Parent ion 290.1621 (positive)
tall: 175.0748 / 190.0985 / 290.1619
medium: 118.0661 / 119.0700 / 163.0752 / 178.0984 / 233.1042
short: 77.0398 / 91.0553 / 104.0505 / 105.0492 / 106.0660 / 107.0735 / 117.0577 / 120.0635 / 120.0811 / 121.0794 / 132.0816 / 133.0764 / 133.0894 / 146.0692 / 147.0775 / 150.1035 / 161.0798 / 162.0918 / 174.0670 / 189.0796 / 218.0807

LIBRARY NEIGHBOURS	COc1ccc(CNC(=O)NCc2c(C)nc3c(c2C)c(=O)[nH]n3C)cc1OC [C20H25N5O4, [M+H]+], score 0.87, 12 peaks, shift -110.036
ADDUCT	[M+H]+
NEUTRAL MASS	289.1539
FORMULA	C14H19N5O2
RDBE	8
SMILES	Cc1nc2c(c(C)c1CNC(=O)NC1CC1)c(=O)[nH]n2C
INSTRUMENT	Bruker timsTOF Pro 2
COLLISION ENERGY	20/40/60 eV combined
